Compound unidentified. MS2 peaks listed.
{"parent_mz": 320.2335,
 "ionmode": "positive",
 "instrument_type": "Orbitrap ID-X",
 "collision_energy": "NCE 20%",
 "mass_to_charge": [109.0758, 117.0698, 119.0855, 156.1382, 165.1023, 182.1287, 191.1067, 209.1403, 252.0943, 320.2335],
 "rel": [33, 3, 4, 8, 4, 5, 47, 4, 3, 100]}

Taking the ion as [M+H]+, the neutral mass is 320.2335 - 1.0073 = 319.2262 Da.
Only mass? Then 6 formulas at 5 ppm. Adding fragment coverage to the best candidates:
C18H29N3O2 +0.8 ppm, 97%
C11H29N9S -1.4 ppm, 73%
C15H30FN3O3 -2.8 ppm, 7%
C13H30ClN7 +3.5 ppm, 7%
The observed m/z 156.1382 matches C9H18NO+, which is contained in C18H29N3O2 and absent from C11H29N9S.
In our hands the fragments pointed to C18H29N3O2: +0.8 ppm, RDBE 6.
Peak-by-peak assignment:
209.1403 C12H19NO2+, loss of C6H11N2
191.1067 C12H15O2+, loss of C6H15N3
182.1287 C9H16N3O+, loss of C9H14O
165.1023 C9H13N2O+, loss of C9H17NO
156.1382 C9H18NO+, loss of C9H12N2O
119.0855 C9H11+, loss of C9H19N3O2
109.0758 C6H9N2+, loss of C12H21NO2
In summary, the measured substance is Cc1n[nH]c(C)c1CC(C)C(=O)NC1CCCC12CCOCC2, of composition C18H29N3O2.
